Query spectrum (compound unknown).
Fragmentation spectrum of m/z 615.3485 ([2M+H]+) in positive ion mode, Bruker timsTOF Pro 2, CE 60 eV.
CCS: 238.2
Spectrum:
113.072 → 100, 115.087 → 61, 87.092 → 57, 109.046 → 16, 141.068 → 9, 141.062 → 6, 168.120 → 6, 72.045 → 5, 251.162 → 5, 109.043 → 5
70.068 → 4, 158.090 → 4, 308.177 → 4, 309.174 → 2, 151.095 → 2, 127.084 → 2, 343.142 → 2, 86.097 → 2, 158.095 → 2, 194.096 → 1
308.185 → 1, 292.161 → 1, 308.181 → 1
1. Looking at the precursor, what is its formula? C32H45F2N6O4+
2. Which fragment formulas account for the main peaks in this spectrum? 115.087 C5H11N2O+, 113.072 C5H9N2O+, 109.043 C7H6F+, 87.092 C4H11N2+, 72.045 C3H6NO+
3. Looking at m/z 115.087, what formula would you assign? C5H11N2O+
4. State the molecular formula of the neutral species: C16H22FN3O2
5. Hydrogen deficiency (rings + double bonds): 7
6. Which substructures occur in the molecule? lactam; urea; benzene ring; piperazine; aryl fluoride
7. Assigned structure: CC1CN(C(=O)NCC(C)(C)c2cccc(F)c2)CC(=O)N1
